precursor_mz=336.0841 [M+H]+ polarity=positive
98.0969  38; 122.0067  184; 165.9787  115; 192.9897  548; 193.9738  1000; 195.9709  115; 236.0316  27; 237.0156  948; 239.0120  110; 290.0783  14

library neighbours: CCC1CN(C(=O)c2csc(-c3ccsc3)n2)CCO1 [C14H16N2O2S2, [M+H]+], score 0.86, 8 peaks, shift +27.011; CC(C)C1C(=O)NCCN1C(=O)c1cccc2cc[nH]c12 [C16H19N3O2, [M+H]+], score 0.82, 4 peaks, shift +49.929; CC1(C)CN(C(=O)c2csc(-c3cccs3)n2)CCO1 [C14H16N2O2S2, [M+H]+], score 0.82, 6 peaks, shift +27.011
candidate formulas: C13H18ClNO7 (-1.1 ppm), C9H16F3N3O5S (+1.6 ppm), C15H17N3O2S2 (+1.8 ppm); 87 CHNOPSFCl formulas within 10 ppm
formula: C15H17N3O2S2
precursor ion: C15H18N3O2S2+
smiles: CC(C)C1C(=O)NCCN1C(=O)c1csc(-c2cccs2)n1
instrument: Bruker timsTOF Pro 2
collision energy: 40 eV
ccs: 174.3
